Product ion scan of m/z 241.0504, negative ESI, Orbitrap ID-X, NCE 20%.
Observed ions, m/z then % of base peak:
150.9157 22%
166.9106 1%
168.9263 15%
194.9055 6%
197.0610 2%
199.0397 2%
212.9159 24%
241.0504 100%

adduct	[M-H]-
formula	C14H10O4
name	Moracin M
smiles	Oc1cc(O)cc(-c2cc3ccc(O)cc3o2)c1
reported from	Veratrum taliense, Morus nigra and 10 more
